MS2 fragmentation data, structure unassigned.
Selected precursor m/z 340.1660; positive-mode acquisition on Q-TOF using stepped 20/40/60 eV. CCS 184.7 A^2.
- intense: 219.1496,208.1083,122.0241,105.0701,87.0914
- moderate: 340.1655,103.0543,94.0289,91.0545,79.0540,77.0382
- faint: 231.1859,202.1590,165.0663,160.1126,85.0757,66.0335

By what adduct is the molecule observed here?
[M+H]+
Monoisotopic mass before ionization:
339.1583
Any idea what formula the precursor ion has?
C19H22N3O3+
Base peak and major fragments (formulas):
219.1496 C13H19N2O+, 208.1083 C10H14N3O2+, 122.0241 C6H4NO2+, 105.0701 C8H9+, 94.0289 C5H4NO+, 91.0545 C7H7+, 87.0914 C4H11N2+, 77.0382 C6H5+
Can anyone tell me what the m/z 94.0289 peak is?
C5H4NO+
What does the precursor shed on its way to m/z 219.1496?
C6H3NO2
Any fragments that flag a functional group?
91.0545 = benzyl/tropylium, 77.0382 = phenyl
Proposed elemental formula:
C19H21N3O3
Total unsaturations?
11
Substructures:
amide, benzene ring, pyridine, piperazine
Give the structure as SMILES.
Cc1ccccc1CC(=O)N1CCN(C(=O)c2ccc(=O)[nH]c2)CC1
